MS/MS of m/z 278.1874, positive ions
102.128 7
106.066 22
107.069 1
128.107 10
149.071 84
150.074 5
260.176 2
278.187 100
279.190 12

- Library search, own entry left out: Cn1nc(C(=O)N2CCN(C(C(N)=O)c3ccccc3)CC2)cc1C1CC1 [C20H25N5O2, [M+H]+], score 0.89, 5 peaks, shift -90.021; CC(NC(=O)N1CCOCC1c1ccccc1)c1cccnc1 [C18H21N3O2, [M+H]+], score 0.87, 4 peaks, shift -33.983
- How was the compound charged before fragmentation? [M+H]+
- Which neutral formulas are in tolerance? C8H23N9S (+1.5 ppm), C15H23N3O2 (+4.0 ppm), C10H24ClN7 (+7.0 ppm), C10H21F2N7 (-9.1 ppm), C8H20FN9O (+9.5 ppm); 9 CHNOPSFCl formulas within 10 ppm
- MolecularFormula: C15H23N3O2
- Write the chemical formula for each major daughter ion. 149.071 C8H9N2O+, 128.107 C7H14NO+, 106.066 C7H8N+
- Annotated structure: CCCCN(CC)C(=O)C(=O)NCCc1ccccn1
- Instrument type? Bruker timsTOF Pro 2
- Energy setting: 20 eV
